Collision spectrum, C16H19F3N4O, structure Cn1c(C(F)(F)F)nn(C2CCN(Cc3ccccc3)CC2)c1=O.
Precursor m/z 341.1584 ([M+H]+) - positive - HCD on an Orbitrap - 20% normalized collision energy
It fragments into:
strong (>30%): 341.158 [C16H20F3N4O+]
medium (5-30%): 91.054 [C7H7+] 176.070
